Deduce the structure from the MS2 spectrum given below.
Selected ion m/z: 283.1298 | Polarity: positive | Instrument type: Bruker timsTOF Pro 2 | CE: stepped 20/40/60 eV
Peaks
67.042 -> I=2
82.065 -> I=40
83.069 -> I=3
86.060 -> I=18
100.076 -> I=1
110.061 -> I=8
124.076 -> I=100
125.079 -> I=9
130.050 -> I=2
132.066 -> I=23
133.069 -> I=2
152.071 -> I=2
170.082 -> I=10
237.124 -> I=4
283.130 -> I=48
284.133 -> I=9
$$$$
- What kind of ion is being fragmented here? [M+H]+
- Top-ranked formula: C13H18N2O5
- What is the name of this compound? 4-[2-(3,5-dimethyl-1,2-oxazol-4-yl)propanoyl]morpholine-3-carboxylic acid
- Proposed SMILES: Cc1noc(C)c1C(C)C(=O)N1CCOCC1C(=O)O
